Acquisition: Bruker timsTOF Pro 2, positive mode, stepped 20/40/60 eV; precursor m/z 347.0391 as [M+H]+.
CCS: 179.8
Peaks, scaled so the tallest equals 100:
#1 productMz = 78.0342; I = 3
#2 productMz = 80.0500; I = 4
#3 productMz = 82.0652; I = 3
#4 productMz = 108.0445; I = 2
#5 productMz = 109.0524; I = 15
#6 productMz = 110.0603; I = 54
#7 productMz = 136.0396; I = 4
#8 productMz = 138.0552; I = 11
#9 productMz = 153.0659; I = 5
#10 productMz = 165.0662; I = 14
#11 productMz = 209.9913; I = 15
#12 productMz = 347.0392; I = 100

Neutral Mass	346.0317
Precursor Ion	C16H16BrN2O2+
Fragments	209.9913 C9H9BrN+, 110.0603 C6H8NO+, 109.0524 C6H7NO+
Formula	C16H15BrN2O2
Rdbe	10
Groups	amide; benzene ring; pyridine; aryl bromide
Smiles	Cn1ccc(C(=O)N2CCc3cc(Br)ccc3C2)cc1=O
